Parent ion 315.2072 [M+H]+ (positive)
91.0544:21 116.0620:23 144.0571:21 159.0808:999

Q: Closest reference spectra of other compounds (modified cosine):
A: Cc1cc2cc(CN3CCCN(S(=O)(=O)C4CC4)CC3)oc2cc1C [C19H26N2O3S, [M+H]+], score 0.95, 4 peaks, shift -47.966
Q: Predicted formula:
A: C19H26N2O2
Q: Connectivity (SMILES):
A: CNC(=O)CC1CCN(Cc2cc3cc(C)c(C)cc3o2)CC1
Q: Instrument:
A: Bruker timsTOF Pro 2
Q: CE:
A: 40 eV
Q: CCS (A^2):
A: 181.5
